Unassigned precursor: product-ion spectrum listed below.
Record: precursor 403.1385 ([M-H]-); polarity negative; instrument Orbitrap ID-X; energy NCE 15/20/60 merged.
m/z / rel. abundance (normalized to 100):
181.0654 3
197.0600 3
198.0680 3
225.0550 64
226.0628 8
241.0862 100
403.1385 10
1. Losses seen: C6H10O5 (an anhydrohexose) to 241.0862
2. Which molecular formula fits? C21H24O8
3. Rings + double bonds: 10
4. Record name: Pinostilbenoside
5. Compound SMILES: COc1cc(O)cc(C=Cc2ccc(OC3OC(CO)C(O)C(O)C3O)cc2)c1
6. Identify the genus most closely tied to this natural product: Pinus
